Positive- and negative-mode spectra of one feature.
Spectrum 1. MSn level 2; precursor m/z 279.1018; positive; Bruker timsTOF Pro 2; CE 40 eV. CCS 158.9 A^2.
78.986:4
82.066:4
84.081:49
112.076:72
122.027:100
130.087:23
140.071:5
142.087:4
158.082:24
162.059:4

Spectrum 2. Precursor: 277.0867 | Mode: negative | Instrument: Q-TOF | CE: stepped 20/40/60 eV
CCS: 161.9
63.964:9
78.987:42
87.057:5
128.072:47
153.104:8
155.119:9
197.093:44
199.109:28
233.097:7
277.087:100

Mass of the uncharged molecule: 278.0945 from 279.1018 as [M+H]+, 278.0940 from 277.0867 as [M-H]-.
Formula	C10H18N2O5S
Fragments	from the [M-H]- precursor, 199.109 C9H15N2O3-; 197.093 C9H13N2O3-; 155.119 C8H15N2O-; 128.072 C6H10NO2-; 78.987 CH3O2S-
Name	3-methyl-1-[2-(N-methylmethanesulfonamido)acetyl]pyrrolidine-3-carboxylic acid
Smiles	CN(CC(=O)N1CCC(C)(C(=O)O)C1)S(C)(=O)=O
